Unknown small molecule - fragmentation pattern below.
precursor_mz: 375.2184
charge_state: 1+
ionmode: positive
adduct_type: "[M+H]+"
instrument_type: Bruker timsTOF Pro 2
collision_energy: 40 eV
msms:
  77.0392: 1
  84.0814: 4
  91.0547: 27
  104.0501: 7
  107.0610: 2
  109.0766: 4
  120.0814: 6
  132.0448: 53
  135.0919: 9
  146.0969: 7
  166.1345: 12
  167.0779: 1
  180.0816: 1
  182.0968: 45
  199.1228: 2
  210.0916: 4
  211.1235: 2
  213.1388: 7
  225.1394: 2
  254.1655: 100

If [M+H]+ is correct, the neutral compound is 375.2184 - 1.0073 = 374.2111 Da.
Q: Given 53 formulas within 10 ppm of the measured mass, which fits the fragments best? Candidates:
C23H26N4O +1.2 ppm, 100%
C20H27FN4O2 -1.8 ppm, 100%
C13H24F2N10O +2.3 ppm, 99%
C21H31N2O2P -3.2 ppm, 96%
Equal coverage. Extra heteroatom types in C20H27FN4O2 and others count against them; C23H26N4O stands (+1.2 ppm, RDBE 13).
Breaking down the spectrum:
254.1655 C16H20N3+, loss of C7H7NO
213.1388 C14H17N2+, loss of C9H10N2O
182.0968 C13H12N+, loss of C10H15N3O
166.1345 C9H16N3+, loss of C14H11NO
146.0969 C10H12N+, loss of C13H15N3O
135.0919 C8H11N2+, loss of C15H16N2O
132.0448 C8H6NO+, loss of C15H21N3
104.0501 C7H6N+, loss of C16H21N3O
91.0547 C7H7+, loss of C16H20N4O; benzyl/tropylium
Annotation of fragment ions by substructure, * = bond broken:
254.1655 *C(c1ccccc1)N1CCC(c2cnn(C)c2)CC1
166.1345 *N1CCC(c2cnn(C)c2)CC1
91.0547 *C(*)c1ccccc1
Compound: Cn1cc(C2CCN(C(C(=O)Nc3ccccc3)c3ccccc3)CC2)cn1; Formula: C23H26N4O
